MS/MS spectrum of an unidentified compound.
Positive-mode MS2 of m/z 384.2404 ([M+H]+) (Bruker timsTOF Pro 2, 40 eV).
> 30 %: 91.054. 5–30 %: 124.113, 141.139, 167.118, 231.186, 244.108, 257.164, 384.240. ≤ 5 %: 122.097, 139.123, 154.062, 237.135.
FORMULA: C21H29N5O2
GROUPS: methoxy; tertiary amine; urea; benzene ring; piperidine; pyrrolidine; pyrazole
SMILES: COc1nn(C)cc1NC(=O)N1CCC2(CCN(Cc3ccccc3)CC2)C1
